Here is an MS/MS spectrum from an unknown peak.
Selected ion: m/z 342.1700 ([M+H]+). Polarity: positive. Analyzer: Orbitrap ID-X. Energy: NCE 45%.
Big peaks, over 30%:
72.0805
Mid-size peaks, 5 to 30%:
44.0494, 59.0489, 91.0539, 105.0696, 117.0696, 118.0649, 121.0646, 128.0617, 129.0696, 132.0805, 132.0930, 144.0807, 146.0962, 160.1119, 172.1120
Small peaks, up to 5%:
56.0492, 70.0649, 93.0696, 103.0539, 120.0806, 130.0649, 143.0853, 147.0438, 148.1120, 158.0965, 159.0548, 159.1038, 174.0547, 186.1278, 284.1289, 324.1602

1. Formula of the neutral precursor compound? C20H23NO4
2. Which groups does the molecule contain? carboxylic acid, tertiary amine, benzene ring, morpholine
3. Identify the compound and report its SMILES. CC1CN(CCOc2cccc(C(=O)O)c2)CC(c2ccccc2)O1
